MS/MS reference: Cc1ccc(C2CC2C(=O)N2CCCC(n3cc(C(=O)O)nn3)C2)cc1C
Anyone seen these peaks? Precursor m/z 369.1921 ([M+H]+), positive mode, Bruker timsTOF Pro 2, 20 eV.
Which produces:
strong (>30%): 84.0813 [C5H10N+] 173.0964 [C12H13O+] 256.1705 [C17H22NO+]
medium (5-30%): 145.1014 [C11H13+] 151.0868 153.1138 [C7H13N4+] 158.0735 197.1039 [C8H13N4O2+] 297.1963 325.2029 [C19H25N4O+]
weak (<5%): 123.0925 369.1922 [C20H25N4O3+]
Ion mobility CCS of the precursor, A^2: 197.4
